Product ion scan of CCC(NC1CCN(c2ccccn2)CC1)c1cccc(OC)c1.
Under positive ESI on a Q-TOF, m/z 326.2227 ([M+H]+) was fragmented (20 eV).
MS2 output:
# INTENSE (30-100%)
121.065 / 149.097 / 161.108 / 178.135
# MODERATE (5-30%)
107.061 / 326.223
# FAINT (0-5%)
192.113
Collision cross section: 178.3
